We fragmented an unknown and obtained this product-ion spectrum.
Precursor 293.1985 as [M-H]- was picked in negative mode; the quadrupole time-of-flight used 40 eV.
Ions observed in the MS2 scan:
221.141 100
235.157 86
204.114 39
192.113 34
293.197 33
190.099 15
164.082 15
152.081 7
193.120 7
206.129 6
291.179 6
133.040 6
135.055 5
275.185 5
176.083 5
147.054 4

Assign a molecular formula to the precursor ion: C15H25N4O2-
What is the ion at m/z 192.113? C10H14N3O-
Q: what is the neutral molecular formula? C15H26N4O2
Which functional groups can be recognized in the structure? amide; alcohol; tertiary amine; piperidine; pyrazole
Structural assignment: CCC(O)CN1CCCC(c2n[nH]cc2C(=O)N(C)C)C1
